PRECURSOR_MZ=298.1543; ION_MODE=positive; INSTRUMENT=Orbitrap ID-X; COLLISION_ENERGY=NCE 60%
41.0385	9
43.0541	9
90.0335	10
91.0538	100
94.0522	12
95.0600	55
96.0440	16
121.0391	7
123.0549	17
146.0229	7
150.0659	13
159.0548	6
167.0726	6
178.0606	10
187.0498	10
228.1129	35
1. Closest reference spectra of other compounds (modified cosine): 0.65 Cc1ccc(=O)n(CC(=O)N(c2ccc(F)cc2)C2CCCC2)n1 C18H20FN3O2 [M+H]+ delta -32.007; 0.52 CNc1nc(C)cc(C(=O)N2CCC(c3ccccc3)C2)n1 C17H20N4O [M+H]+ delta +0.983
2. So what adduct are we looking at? [M+H]+
3. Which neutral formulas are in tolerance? C14H23ClF3N (-0.3 ppm), C12H19F4N3O (+2.0 ppm), C17H19N3O2 (-2.4 ppm), C10H16FN9O (+2.8 ppm), C10H24FN5S2 (+4.4 ppm); 10 CHNOPSFCl formulas within 5 ppm
4. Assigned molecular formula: C17H19N3O2
5. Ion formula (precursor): C17H20N3O2+
6. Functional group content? amide; benzene ring; pyridine
7. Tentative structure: CC(C)C(=O)Nc1cc(C(=O)NCc2ccccc2)ccn1
